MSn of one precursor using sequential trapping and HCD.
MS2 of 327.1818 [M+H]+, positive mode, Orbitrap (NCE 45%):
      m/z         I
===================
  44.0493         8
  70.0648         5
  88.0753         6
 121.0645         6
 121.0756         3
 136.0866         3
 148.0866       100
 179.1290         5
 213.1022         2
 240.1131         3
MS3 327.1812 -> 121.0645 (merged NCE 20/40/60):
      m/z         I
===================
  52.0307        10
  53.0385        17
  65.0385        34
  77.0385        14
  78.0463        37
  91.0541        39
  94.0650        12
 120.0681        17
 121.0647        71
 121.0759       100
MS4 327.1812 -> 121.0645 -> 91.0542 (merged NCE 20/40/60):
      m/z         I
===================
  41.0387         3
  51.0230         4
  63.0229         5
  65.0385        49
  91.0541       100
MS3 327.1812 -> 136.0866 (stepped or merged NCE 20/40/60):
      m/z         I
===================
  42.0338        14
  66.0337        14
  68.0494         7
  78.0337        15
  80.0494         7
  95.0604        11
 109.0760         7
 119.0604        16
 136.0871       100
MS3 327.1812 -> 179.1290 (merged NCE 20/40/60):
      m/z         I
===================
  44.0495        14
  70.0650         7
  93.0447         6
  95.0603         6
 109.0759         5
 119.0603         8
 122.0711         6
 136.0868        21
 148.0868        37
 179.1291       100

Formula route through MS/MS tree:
C18H23N4O2+ -(C10H14N4O)-> C8H9O+ -(CH2O)-> C7H7+
C18H23N4O2+ -(C11H13NO2)-> C7H10N3+
C18H23N4O2+ -(C9H8O2)-> C9H15N4+
Deduce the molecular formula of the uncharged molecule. C18H22N4O2
What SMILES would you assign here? COc1cccc(CC(=O)N(C)C2CN(c3ccc(C)nn3)C2)c1
